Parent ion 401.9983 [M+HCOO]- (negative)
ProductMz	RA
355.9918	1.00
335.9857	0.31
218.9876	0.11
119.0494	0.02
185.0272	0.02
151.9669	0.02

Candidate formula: C12H14Cl2FNO4S. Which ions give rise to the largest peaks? 355.9918 C12H13Cl2FNO4S-. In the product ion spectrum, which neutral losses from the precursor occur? CH2O2 (formic acid from the adduct) to 355.9918. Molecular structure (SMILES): CS(=O)(=O)c1ccc(C(O)C(CF)NC(=O)C(Cl)Cl)cc1. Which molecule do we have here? Florfenicol. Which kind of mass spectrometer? Orbitrap ID-X. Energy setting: 15% (normalized).
